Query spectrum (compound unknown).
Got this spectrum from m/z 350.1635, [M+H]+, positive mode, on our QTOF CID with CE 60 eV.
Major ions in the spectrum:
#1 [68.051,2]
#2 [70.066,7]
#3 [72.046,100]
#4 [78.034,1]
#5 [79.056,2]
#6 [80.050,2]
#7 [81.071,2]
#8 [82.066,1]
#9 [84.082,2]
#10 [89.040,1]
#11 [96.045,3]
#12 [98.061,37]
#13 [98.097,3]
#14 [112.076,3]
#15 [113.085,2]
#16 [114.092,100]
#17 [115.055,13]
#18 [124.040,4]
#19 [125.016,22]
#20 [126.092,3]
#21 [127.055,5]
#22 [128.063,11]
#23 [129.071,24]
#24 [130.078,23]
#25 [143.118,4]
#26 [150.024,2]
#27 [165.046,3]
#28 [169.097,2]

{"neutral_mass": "349.1557", "diagnostic_ions": "125.016 = chlorobenzyl, 70.066 = pyrrolinium (proline/pyrrolidine immonium)", "formula": "C18H24ClN3O2", "rdbe": "8", "smiles": "c1ccc(C2CC(NC(=O)N3CCC(C(=O)N(C)C)C3)C2)c(Cl)c1", "name": "N3,N3-dimethyl-N1-[(1r,3r)-3-(2-chlorophenyl)cyclobutyl]pyrrolidine-1,3-dicarboxamide"}
